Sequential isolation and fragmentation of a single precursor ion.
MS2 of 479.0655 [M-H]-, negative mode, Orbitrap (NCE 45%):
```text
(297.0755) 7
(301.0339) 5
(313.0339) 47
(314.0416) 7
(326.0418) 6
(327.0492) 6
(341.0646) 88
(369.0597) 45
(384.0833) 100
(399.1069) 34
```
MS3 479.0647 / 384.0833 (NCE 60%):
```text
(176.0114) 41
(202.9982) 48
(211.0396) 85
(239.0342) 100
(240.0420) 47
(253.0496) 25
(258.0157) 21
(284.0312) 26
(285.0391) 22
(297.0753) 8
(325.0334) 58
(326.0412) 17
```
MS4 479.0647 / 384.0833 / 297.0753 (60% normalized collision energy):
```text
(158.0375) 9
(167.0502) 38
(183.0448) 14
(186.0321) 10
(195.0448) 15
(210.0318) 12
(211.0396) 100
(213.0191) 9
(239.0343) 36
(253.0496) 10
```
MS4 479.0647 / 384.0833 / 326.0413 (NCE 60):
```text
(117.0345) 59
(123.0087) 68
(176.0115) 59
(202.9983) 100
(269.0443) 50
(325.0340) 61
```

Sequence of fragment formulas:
C21H19O11S-, minus CH3O3S gives C20H16O8-, minus C3H3O3 gives C17H13O5-
C21H19O11S-, minus CH3O3S gives C20H16O8-, minus C3H6O gives C17H10O7-
Q: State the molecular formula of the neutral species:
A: C21H20O11S
Q: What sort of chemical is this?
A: Benzopyrans / 1-benzopyrans
Q: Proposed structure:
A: COc1c2c(c(O)c3c(=O)c4c(OC)c(OS(=O)(=O)O)ccc4oc13)C1CCCC(C)(O2)O1
